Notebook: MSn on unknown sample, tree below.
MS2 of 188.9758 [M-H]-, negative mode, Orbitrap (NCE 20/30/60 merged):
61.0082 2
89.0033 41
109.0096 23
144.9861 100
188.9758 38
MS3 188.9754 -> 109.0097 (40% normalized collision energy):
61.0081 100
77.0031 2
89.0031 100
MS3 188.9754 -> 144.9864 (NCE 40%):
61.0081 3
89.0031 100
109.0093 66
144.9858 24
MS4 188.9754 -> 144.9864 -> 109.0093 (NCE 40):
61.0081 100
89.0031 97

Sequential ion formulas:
C7H3ClFO3- -(CHClO2)-> C6H2FO-
C7H3ClFO3- -(CO2)-> C6H3ClFO- -(ClH)-> C6H2FO-
1. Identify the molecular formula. C7H4ClFO3
2. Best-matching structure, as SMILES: c1(F)cc(Cl)c(O)c(C(=O)O)c1
